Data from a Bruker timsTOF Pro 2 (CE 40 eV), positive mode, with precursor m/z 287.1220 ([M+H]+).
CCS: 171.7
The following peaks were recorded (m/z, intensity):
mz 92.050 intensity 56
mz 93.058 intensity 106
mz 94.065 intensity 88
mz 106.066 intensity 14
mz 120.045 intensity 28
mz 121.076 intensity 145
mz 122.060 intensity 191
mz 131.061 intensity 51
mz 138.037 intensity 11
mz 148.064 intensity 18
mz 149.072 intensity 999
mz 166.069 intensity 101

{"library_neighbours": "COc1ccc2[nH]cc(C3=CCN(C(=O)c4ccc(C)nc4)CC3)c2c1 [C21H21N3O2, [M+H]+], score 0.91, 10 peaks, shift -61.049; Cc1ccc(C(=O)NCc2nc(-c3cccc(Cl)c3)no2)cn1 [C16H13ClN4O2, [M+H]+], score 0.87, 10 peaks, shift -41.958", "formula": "C16H18N2OS", "precursor_ion": "C16H19N2OS+", "fragments": "166.069 C9H12NS+, 149.072 C8H9N2O+, 122.060 C7H8NO+, 121.076 C7H9N2+, 93.058 C6H7N+", "groups": "amide, pyridine, thiophene", "smiles": "CCC1c2ccsc2CCN1C(=O)c1ccc(C)nc1"}
